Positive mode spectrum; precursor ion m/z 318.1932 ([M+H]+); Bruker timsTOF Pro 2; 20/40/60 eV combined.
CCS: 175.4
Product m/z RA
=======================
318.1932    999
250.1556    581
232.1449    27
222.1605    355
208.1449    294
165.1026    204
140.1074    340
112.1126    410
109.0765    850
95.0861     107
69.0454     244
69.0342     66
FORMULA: C16H23N5O2
FRAGMENTS: 250.1556 C13H20N3O2+, 222.1605 C12H20N3O+, 208.1449 C11H18N3O+, 165.1026 C9H13N2O+, 140.1074 C8H14NO+, 112.1126 C7H14N+, 109.0765 C6H9N2+, 69.0454 C3H5N2+
GROUPS: amide, pyrazole
SMILES: CC(C)C(NC(=O)C(C)(C)n1cccn1)c1nc(C2CC2)no1
